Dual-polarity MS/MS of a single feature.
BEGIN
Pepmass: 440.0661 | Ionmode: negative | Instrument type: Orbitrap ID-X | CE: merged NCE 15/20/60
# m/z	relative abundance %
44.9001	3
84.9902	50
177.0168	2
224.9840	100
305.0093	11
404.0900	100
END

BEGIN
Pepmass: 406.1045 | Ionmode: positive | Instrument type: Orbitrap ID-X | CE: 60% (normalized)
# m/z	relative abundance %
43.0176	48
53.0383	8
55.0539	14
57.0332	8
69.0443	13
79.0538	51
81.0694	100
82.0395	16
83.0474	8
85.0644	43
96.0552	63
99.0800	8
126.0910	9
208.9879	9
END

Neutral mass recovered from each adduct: 405.0967 from 440.0661 as [M+Cl]-, 405.0972 from 406.1045 as [M+H]+.
Top-ranked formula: C16H18F3N3O4S
Formula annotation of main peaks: from the [M+H]+ precursor, 96.0552 C4H6N3+; 85.0644 C5H9O+; 81.0694 C6H9+; 79.0538 C6H7+; 43.0176 C2H3O+
What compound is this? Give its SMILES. O=S(=O)(Nc1cnn(CC2CCCCO2)c1)c1ccc(OC(F)(F)F)cc1
